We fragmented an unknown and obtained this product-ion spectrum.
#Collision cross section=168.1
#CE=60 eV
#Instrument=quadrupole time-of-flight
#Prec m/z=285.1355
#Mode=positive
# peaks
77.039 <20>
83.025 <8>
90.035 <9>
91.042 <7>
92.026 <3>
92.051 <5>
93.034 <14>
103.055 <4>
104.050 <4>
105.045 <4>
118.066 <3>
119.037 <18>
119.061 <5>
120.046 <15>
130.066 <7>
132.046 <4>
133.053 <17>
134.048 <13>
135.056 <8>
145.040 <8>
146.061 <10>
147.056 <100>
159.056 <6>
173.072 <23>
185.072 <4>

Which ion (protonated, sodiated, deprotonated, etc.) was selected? [M+H]+. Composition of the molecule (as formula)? C15H16N4O2. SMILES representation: Cc1noc(C2CCN(c3nc4ccccc4o3)CC2)n1.
